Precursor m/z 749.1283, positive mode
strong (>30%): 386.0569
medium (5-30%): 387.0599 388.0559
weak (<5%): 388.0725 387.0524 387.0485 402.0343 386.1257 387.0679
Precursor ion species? [2M+Na]+. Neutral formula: C16H14FN3O4S. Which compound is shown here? 2-fluoro-4,5-dimethoxy-N-(quinoxalin-2-yl)benzene-1-sulfonamide. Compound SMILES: O=S(=O)(Nc1cnc2ccccc2n1)c1cc(OC)c(OC)cc1F. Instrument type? Bruker timsTOF Pro 2. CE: 60 eV. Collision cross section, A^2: 271.8.
